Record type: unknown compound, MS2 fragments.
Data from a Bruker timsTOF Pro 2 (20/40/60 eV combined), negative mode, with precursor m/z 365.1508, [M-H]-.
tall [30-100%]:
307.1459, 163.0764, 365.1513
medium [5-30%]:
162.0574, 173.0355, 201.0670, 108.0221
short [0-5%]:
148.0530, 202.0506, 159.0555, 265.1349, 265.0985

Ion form [M-H]-; neutral M computed as 365.1508 + 1.0073 = 366.1581.
Candidates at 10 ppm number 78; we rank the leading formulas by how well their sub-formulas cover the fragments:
C21H22N2O4 +0.3 ppm, 100%
C14H22N8O2S -1.5 ppm, 100%
C15H23N6O3P +3.1 ppm, 100%
C14H19FN8O3 +4.5 ppm, 100%
C16H23ClN6O2 +2.7 ppm, 99%
Result: C21H22N2O4 (+0.3 ppm, RDBE 12). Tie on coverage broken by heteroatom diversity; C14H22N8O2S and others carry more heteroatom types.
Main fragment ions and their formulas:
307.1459 C19H19N2O2-, loss of C2H2O2
201.0670 C11H9N2O2-, loss of C10H12O2
173.0355 C9H5N2O2-, loss of C12H16O2
163.0764 C10H11O2-, loss of C11H10N2O2
162.0574 C9H8NO2-, loss of C12H13NO2
Parts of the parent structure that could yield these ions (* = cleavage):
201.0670 *CC(=O)Nc1ccc2c(c1)NC(=O)CC2
163.0764 *Oc1cccc2c1OC(C)(C)C2
Final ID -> N1C(=O)CCc2ccc(NC(=O)COc3cccc4c3OC(C)(C)C4)cc21 | C21H22N2O4
